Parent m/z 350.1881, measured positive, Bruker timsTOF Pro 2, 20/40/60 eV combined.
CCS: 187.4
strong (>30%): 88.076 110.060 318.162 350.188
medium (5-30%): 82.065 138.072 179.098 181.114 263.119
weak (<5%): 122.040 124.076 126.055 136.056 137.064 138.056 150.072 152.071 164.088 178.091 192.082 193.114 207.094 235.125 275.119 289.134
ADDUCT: [M+H]+
FRAGMENTS: 318.162 C17H21FN3O2+, 263.119 C14H16FN2O2+, 110.060 C6H8NO+, 88.076 C4H10NO+, 82.065 C5H8N+
NEUTRAL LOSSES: CH4O (methanol) to 318.162
FORMULA: C18H24FN3O3
RDBE: 8
SMILES: COCCN1CC(C(=O)N2CCN(c3ccc(F)cc3)CC2)CC1=O
